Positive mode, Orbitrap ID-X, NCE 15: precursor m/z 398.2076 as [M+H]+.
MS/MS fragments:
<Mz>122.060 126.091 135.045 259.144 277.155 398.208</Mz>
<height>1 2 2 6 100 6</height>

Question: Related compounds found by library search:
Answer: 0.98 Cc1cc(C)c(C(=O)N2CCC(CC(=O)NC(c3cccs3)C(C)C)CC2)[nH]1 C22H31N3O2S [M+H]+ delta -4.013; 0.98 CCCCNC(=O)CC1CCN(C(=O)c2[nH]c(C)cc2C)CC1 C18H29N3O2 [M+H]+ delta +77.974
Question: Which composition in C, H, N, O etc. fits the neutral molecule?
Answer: C22H27N3O4
Question: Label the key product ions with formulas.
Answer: 277.155 C15H21N2O3+; 259.144 C15H19N2O2+
Question: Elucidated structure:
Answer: Cc1cc(C)c(C(=O)N2CCC(CC(=O)NCc3ccc4c(c3)OCO4)CC2)[nH]1
Question: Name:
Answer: N-[(2H-1,3-BENZODIOXOL-5-YL)METHYL]-2-[1-(3,5-DIMETHYL-1H-PYRROLE-2-CARBONYL)PIPERIDIN-4-YL]ACETAMIDE
